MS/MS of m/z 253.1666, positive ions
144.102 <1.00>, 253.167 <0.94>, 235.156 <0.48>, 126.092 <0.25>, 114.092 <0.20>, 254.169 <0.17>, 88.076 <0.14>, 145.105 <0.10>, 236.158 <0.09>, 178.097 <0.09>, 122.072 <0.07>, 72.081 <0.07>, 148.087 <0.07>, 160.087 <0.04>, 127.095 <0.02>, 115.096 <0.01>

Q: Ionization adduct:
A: [M+H]+
Q: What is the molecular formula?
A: C12H20N4O2
Q: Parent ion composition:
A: C12H21N4O2+
Q: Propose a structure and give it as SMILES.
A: Cc1cnc(NCC2(CO)COCCN2C)nc1
Q: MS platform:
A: Bruker timsTOF Pro 2
Q: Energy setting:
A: 20 eV
Q: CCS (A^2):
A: 155.0
